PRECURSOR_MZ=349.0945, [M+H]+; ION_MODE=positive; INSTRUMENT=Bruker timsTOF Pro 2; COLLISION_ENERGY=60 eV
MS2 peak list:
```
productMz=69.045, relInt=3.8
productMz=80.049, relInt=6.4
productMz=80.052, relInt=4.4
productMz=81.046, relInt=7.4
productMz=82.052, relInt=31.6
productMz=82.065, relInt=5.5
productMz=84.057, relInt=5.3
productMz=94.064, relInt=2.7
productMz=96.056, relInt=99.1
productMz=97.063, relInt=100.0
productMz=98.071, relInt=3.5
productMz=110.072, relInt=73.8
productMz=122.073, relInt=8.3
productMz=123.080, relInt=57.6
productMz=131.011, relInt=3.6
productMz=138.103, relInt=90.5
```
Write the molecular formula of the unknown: C13H15F3N4O2S
Enter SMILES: Cc1nnc(C(NS(=O)(=O)c2cc(F)c(F)c(F)c2)C(C)C)[nH]1
Best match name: 3,4,5-trifluoro-N-[2-methyl-1-(5-methyl-4H-1,2,4-triazol-3-yl)propyl]benzene-1-sulfonamide
